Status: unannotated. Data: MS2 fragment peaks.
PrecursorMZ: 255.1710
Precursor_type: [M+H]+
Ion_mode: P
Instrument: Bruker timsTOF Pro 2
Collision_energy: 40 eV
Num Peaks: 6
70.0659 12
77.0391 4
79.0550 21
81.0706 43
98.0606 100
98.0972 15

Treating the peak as [M+H]+ leaves a neutral of 255.1710 - 1.0073 = 254.1637 Da.
10 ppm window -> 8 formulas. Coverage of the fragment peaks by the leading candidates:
C13H22N2O3 +2.7 ppm, 100%
C11H24F2N2S +3.5 ppm, 14%
C7H23N6O2P +6.7 ppm, 14%
C11H19FN6 -7.1 ppm, 100%
C13H22N2O3 or C11H19FN6? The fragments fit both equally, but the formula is C13H22N2O3 (+2.7 ppm, RDBE 4).
The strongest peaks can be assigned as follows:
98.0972 C6H12N+, loss of C7H11NO3
98.0606 C5H8NO+, loss of C8H15NO2
81.0706 C6H9+, loss of C7H14N2O3
79.0550 C6H7+, loss of C7H16N2O3
70.0659 C4H8N+, loss of C9H15NO3
Everything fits COCC1(CNC(=O)C2CCCC(=O)N2)CCC1, a C13H22N2O3 molecule.
